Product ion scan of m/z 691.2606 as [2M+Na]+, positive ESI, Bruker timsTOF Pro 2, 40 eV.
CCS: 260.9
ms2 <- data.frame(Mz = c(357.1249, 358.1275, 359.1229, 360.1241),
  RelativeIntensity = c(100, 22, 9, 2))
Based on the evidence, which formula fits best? C17H22N2O3S
Which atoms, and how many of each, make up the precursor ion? C34H44N4NaO6S2+
